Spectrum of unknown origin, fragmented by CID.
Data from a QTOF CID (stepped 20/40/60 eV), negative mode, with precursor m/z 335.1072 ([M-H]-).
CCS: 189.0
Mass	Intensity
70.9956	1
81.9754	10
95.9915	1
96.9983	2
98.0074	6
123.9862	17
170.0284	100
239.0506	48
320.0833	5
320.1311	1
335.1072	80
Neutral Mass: 336.1144
Precursor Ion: C16H19N2O4S-
Fragments: 239.0506 C10H11N2O3S-; 170.0284 C7H8NO2S-; 123.9862 C5H2NOS-
Formula: C16H20N2O4S
Rdbe: 8
Groups: ester, amide, furan, thiazole
Smiles: c1cc(CC)oc1C(=O)NC(C)c1nc(C)c(C(=O)OCC)s1
Name: ethyl 2-{1-[(5-ethylfuran-2-yl)formamido]ethyl}-4-methyl-1,3-thiazole-5-carboxylate
